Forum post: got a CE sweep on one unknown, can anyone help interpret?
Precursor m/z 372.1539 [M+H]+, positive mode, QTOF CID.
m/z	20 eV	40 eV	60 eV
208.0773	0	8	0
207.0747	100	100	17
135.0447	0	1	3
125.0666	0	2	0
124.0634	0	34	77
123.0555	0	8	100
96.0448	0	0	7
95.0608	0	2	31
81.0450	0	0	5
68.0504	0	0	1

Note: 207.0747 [C8H10F3N2O+] is the top peak at low CE, replaced by 123.0555 [C6H7N2O+] once the energy is high.
Fragment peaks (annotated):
207.0747 C8H10F3N2O+; 124.0634 C6H8N2O+; 123.0555 C6H7N2O+; 95.0608 C5H7N2+
What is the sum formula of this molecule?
C17H20F3N3O3
SMILES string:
C(F)(F)(F)COc1c(CN(C)Cc2ccc3c(c2)OCO3)c(C)nn1C
